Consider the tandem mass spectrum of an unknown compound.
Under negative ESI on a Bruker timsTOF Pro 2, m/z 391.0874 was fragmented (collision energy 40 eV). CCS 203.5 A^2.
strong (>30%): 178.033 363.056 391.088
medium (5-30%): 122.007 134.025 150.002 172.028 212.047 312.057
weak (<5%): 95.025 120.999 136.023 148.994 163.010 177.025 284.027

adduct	[M-H]-
neutral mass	392.0943
precursor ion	C20H15N4O3S-
fragments	363.056 C18H11N4O3S-; 312.057 C19H10N3S-; 212.047 C11H6N3O2-; 178.033 C9H8NOS-; 172.028 C9H4N2O2-; 150.002 C7H4NOS-; 134.025 C7H4NO2-; 122.007 C6H4NS-
neutral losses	C2H4 (ethylene) to 363.056
formula	C20H16N4O3S
rdbe	15
groups	amide, lactam, thioether, benzene ring
smiles	O=C1CCSc2ccc(C(=O)Nc3ccc(Oc4cnccn4)cc3)cc2N1
